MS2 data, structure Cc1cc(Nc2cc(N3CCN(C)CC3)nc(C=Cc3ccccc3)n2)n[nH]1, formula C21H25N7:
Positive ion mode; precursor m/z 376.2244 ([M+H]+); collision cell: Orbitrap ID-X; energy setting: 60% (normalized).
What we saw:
190.109 100
149.082 61
319.167 51
173.082 49
44.050 42
84.081 39
122.071 35
147.067 34
239.130 24
130.065 19
136.087 19
305.151 12
